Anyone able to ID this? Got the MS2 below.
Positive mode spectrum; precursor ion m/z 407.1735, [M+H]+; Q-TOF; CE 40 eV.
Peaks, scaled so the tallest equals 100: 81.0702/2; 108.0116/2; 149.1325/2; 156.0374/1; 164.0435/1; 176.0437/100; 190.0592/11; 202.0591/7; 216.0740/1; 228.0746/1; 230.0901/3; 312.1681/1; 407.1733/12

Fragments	230.0901 C10H11F3N3+; 202.0591 C8H7F3N3+; 190.0592 C7H7F3N3+; 176.0437 C6H5F3N3+
Formula	C17H25F3N4O2S
Rdbe	6
Smiles	CS(=O)(=O)N1CCCCCC1C1CCN(c2nccc(C(F)(F)F)n2)CC1
